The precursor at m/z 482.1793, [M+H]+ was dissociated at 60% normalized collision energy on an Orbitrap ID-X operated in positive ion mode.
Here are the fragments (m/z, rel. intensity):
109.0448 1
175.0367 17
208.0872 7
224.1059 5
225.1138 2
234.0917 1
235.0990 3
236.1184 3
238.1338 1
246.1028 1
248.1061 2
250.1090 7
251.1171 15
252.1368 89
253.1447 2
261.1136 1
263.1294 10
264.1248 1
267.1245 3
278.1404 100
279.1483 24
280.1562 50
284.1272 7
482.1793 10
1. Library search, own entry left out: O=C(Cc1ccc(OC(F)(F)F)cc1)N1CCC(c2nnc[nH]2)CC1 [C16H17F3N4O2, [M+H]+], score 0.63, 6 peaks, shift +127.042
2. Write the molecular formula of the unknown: C25H22F3N5O2
3. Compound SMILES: CCn1cc(-c2ccc3c(c2)CCN3C(=O)Cc2cccc(OC(F)(F)F)c2)c2c(N)ncnc21
4. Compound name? RIPK1-IN-7
